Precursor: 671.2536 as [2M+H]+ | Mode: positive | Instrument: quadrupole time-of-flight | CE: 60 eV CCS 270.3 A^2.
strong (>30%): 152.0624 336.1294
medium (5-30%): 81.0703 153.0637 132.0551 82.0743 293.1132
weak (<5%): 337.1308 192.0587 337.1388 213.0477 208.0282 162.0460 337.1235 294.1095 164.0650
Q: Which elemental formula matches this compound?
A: C15H18FN5OS
Q: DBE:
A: 9
Q: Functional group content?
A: amide, thioether, benzene ring, aryl fluoride
Q: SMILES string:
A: C1CCCC1CSCC(=O)Nc1cc(-n2cnnn2)ccc1F
